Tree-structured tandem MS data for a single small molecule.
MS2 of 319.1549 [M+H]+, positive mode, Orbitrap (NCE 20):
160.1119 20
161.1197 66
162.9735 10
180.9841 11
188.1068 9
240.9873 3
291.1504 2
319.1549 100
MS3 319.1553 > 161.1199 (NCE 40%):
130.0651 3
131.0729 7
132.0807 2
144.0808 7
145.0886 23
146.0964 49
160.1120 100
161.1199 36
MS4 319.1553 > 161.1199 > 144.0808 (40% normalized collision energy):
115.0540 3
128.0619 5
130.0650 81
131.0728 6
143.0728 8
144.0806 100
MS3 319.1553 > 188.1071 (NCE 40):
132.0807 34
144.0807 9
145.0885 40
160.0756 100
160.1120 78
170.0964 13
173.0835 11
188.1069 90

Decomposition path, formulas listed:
C19H19N4O+ -(C8H4N3O)-> C11H15N+ -(CH5)-> C10H10N+
C19H19N4O+ -(C7H5N3)-> C12H14NO+
1. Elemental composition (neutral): C19H18N4O
2. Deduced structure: Cc1cc(C)c2c(c1)CCCN2C(=O)c1nnc2ccccc2n1
